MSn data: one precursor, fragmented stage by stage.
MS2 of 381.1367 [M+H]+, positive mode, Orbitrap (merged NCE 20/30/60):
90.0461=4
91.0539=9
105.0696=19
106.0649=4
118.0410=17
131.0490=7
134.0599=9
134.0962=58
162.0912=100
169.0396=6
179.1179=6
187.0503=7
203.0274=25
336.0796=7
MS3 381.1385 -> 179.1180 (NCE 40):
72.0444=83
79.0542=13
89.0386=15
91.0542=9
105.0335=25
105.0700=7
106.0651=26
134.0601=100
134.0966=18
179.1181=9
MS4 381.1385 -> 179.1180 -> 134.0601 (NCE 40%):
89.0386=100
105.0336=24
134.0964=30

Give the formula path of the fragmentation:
C20H21N4O2S+ -(C10H6N2OS)-> C10H15N2O+ -(C2H7N)-> C8H8NO+
From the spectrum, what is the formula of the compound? C20H20N4O2S. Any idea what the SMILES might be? c1nc(C(=O)NCc2ccc(C(=O)N(C)C)cc2)c(Nc2ccccc2)s1. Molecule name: N-{[4-(dimethylcarbamoyl)phenyl]methyl}-5-(phenylamino)-1,3-thiazole-4-carboxamide.
